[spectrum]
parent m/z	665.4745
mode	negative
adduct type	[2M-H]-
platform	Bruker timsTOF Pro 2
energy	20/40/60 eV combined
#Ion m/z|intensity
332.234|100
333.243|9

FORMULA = C19H31N3O2
